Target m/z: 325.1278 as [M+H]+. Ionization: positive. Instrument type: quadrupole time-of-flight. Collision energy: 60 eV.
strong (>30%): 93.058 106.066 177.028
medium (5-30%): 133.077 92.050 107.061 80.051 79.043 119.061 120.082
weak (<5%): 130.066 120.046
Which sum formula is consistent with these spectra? C15H15F3N4O. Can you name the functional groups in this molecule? amide; pyridine; pyrazole; trifluoromethyl. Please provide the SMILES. Cn1nc(C(=O)N(Cc2ccncc2)C2CC2)cc1C(F)(F)F.
